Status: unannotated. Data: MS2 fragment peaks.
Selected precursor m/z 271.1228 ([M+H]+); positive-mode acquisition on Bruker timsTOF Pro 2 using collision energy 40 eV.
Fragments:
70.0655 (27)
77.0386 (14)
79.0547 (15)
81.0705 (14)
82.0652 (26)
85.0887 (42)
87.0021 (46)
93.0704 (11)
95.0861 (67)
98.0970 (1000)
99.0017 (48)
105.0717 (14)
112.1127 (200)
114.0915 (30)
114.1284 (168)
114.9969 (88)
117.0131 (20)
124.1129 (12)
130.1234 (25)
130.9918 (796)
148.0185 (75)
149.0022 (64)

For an [M+H]+ ion, the uncharged species has mass 271.1228 - 1.0073 = 270.1155 Da.
Mass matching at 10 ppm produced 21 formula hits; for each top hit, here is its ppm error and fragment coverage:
C11H15F5N2 -0.1 ppm, 88%
C11H18N4O2S +1.8 ppm, 95%
C10H20ClFN2O3 +3.2 ppm, 86%
m/z 114.9969 cannot arise from C11H15F5N2, but from C11H18N4O2S it is readily C3H3N2OS+.
The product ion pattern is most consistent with C11H18N4O2S (mass error +1.8 ppm, RDBE 5).
Which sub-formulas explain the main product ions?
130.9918 C3H3N2O2S+, loss of C8H16N2
114.9969 C3H3N2OS+, loss of C8H16N2O
114.1284 C7H16N+, loss of C4H3N3O2S
112.1127 C7H14N+, loss of C4H5N3O2S
98.0970 C6H12N+, loss of C5H7N3O2S
95.0861 C7H11+, loss of C4H8N4O2S
87.0021 C2H3N2S+, loss of C9H16N2O2
Interpreted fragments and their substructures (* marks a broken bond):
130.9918 *S(=O)(=O)c1c[nH]cn1
114.1284 *NC(*)(CCC)CCC
112.1127 *NC(*)(CCC)CCC
95.0861 *C(*)(CCC)CCC
Structure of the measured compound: N-(1-cyano-1-propylbutyl)-1H-imidazole-4-sulfonamide, C11H18N4O2S, CCCC(C#N)(CCC)NS(=O)(=O)c1c[nH]cn1.
